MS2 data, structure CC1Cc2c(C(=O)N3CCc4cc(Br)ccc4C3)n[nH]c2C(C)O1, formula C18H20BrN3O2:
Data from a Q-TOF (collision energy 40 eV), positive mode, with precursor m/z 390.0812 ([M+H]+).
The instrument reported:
mass | 135.056 | 179.082 | 212.008
I | 41 | 100 | 11
ann | C7H7N2O+ | C9H11N2O2+ | C9H11BrN+
